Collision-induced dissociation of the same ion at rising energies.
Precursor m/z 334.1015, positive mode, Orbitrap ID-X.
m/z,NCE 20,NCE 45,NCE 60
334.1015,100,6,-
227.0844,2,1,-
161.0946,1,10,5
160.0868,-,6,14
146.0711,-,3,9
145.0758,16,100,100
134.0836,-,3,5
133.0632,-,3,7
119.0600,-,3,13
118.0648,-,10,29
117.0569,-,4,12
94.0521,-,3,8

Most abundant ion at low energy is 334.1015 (C16H17FN3O2S+); at high energy it is 145.0758 (C9H9N2+).
Question: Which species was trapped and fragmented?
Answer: [M+H]+
Question: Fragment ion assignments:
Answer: 160.0868 C9H10N3+; 145.0758 C9H9N2+; 119.0600 C7H7N2+; 118.0648 C8H8N+; 117.0569 C8H7N+
Question: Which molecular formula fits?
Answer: C16H16FN3O2S
Question: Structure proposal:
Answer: Cc1cc(S(=O)(=O)N2C3CCC2c2cncnc2C3)ccc1F
